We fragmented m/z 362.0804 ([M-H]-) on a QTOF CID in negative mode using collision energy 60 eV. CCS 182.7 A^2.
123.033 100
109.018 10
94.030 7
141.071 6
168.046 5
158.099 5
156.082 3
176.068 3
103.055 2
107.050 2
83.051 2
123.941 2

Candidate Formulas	C18H18ClNO5 (+0.9 ppm), C15H23FNO2PS2 (-4.2 ppm), C9H17ClF3N7OS (+5.7 ppm), C11H23ClNO8P (+7.4 ppm), C14H22ClN3O2S2 (+9.6 ppm); 109 CHNOPSFCl formulas within 10 ppm
Formula	C18H18ClNO5
Precursor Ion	C18H17ClNO5-
Fragments	168.046 C11H6NO-, 141.071 C11H9-, 123.033 C6H5NO2-, 109.018 C5H3NO2-, 94.030 C5H4NO-
Smiles	O=C(O)c1ccc(C(=O)NCC2(c3ccccc3Cl)CCOCC2)o1
